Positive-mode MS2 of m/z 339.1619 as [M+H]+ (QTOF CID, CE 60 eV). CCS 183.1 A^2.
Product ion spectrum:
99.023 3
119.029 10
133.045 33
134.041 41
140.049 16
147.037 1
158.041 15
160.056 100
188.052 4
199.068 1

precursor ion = C19H20FN4O+
formula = C19H19FN4O
groups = amide; benzene ring; pyridine; piperidine; imidazole; aryl fluoride
smiles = Cc1cc(C(=O)N2CCCC(n3ccnc3)C2)c2ccc(F)cc2n1
name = 7-fluoro-4-[3-(1H-imidazol-1-yl)piperidine-1-carbonyl]-2-methylquinoline
